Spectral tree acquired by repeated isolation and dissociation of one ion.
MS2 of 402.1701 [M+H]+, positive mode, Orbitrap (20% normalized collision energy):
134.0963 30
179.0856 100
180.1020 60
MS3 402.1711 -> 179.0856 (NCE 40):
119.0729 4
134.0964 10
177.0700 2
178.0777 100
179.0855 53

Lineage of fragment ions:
C25H24NO4+ -(C11H13NO4)-> C14H11+
- Chemical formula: C25H23NO4
- What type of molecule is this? Organic acids and derivatives > Carboxylic acids and derivatives > Amino acids, peptides, and analogues
- Inferred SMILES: CN(C(=O)OCC1c2ccccc2-c2ccccc21)C(Cc1ccccc1)C(=O)O
